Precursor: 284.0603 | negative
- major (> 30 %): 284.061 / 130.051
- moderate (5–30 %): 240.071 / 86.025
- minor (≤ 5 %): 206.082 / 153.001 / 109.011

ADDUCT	[M-H]-
NEUTRAL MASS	285.0671
CANDIDATE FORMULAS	C12H13ClFN3O2 (-1.6 ppm), C12H15NO5S (+1.7 ppm), C15H12ClN3O (+2.4 ppm), C13H8FN5O2 (+4.8 ppm), C10H18ClFNO3P (-7.4 ppm); 34 CHNOPSFCl formulas within 10 ppm
FORMULA	C12H15NO5S
PRECURSOR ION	C12H14NO5S-
FRAGMENTS	240.071 C11H14NO3S-; 130.051 C5H8NO3-; 86.025 C3H4NO2-
SMILES	O=C(O)CC(NC(=O)C1COCCO1)c1cccs1
NAME	3-[(1,4-dioxan-2-yl)formamido]-3-(thiophen-2-yl)propanoic acid
INSTRUMENT	Bruker timsTOF Pro 2
COLLISION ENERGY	20/40/60 eV combined
CCS	167.1
